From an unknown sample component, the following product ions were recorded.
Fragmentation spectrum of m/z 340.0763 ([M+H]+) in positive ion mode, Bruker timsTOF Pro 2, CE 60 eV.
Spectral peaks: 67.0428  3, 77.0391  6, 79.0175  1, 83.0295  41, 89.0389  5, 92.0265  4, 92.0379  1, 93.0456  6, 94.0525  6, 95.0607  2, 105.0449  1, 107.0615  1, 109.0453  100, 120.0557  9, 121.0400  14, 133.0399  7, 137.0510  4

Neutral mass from [M+H]+: 340.0763 - 1.0073 = 339.0690 Da.
formula_candidates=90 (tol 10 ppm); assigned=C14H14FN3O4S; error=+0.3 ppm; rdbe=9
Fragment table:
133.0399 C7H5N2O+, loss of C7H10FNO3S
121.0400 C6H5N2O+, loss of C8H10FNO3S
120.0557 C6H6N3+, loss of C8H9FO4S
109.0453 C7H6F+, loss of C7H9N3O4S; fluorobenzyl
94.0525 C5H6N2+, loss of C9H9FNO4S
89.0389 C7H5+, loss of C7H10FN3O4S
77.0391 C6H5+, loss of C8H10FN3O4S; phenyl
Portions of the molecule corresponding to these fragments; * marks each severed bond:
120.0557 *c1cc(C2CN(*)C2)n[nH]1
109.0453 *c1ccc(C)c(F)c1
89.0389 *c1ccc(C)c(*)c1
The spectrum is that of 3-[1-(3-fluoro-4-methylbenzenesulfonyl)azetidin-3-yl]-1H-pyrazole-5-carboxylic acid, C14H14FN3O4S, SMILES Cc1ccc(S(=O)(=O)N2CC(c3cc(C(=O)O)[nH]n3)C2)cc1F.
